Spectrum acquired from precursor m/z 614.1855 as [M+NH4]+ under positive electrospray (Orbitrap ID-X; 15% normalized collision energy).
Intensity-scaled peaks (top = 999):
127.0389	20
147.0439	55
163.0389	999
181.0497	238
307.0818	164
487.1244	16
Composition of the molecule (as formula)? C30H28O13
Give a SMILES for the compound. O=C1C=CC(O)(C=CC(=O)OCC2OC(Oc3ccc(O)cc3)C(O)C(OC(=O)C=CC3(O)C=CC(=O)C=C3)C2O)C=C1
